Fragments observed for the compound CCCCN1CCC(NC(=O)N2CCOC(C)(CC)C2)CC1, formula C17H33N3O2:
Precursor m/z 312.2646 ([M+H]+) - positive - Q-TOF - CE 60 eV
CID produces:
[
98.0967 / 100% <C6H12N+>
84.0807 / 61% <C5H10N+>
140.1437 / 59% <C9H18N+>
70.0285 / 36% <C3H4NO+>
183.1495 / 36% <C10H19N2O+>
70.0652 / 19% <C4H8N+>
96.0810 / 16% <C6H10N+>
87.0801 / 12% <C5H11O+>
88.0392 / 12% <C3H6NO2+>
138.1282 / 10% <C9H16N+>
82.0650 / 9% <C5H8N+>
127.0864 / 9% <C6H11N2O+>
86.0961 / 8% <C5H12N+>
69.0697 / 7% <C5H9+>
111.1040 / 6% <C7H13N+>
130.1228 / 5% <C7H16NO+>
156.1016 / 4% <C8H14NO2+>
112.1121 / 4% <C7H14N+>
83.0727 / 4% <C5H9N+>
128.1074 / 3% <C7H14NO+>
]
Collision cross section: 180.3
